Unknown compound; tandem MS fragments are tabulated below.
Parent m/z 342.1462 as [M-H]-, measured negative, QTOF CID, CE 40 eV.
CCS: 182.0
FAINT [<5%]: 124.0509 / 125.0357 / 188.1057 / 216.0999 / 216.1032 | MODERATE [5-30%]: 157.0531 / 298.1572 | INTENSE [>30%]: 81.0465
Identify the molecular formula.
C18H21N3O4
Ring/double-bond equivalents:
10
Putative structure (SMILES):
Cn1ncc(C(=O)O)c1C(=O)NCC1(c2ccccc2)CCCCO1
